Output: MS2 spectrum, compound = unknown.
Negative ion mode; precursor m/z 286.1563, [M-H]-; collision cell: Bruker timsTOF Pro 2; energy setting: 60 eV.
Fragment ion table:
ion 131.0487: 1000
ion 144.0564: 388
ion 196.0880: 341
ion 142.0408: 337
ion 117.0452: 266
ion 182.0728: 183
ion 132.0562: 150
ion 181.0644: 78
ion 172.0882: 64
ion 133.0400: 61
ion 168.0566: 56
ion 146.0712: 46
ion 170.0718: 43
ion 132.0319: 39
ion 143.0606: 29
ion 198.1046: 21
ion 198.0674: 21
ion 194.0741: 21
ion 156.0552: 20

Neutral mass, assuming [M-H]-: 286.1563 + 1.0073 = 287.1636 Da.
There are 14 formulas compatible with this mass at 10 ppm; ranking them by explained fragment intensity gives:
C7H23FN7O2P +0.3 ppm, 69%
C16H21N3O2 +0.7 ppm, 66%
C9H18FN9O +6.1 ppm, 43%
C13H22FN3O3 -3.3 ppm, 22%
Coverage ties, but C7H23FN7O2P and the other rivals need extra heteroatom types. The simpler C16H21N3O2 is right (+0.7 ppm; RDBE 8).
Subformula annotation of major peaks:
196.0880 C12H10N3-, loss of C4H10O2
182.0728 C11H8N3-, loss of C5H12O2
172.0882 C10H10N3-, loss of C6H10O2
144.0564 C8H6N3-, loss of C8H14O2
142.0408 C8H4N3-, loss of C8H16O2
132.0562 C7H6N3-, loss of C9H14O2
117.0452 C7H5N2-, loss of C9H15NO2
The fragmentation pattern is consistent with CC1CN(c2nc3ccccc3[nH]2)CC2(CCCOC2)O1, formula C16H21N3O2.
Stereo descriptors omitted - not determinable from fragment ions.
